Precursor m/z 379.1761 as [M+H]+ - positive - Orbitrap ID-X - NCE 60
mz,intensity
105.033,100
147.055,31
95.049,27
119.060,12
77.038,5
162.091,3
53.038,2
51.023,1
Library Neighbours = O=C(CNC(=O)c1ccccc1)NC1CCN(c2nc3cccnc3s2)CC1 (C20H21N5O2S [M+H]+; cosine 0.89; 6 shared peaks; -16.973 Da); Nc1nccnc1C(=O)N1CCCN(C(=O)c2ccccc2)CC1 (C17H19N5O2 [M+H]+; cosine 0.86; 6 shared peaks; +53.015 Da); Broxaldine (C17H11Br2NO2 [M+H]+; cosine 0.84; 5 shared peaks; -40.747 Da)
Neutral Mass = 378.1692
Candidate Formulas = C21H22N4O3 (-1.0 ppm), C11H28F2N6O2S2 (+1.3 ppm), C11H28FN4O7P (+2.3 ppm), C18H28F2O4S (+3.1 ppm), C15H28Cl2N6O (-3.5 ppm); 43 CHNOPSFCl formulas within 5 ppm
Formula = C21H22N4O3
Groups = amide, benzene ring, imidazole
Smiles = O=C(Cn1c(=O)[nH]c2ccccc21)N1CCCN(C(=O)c2ccccc2)CC1
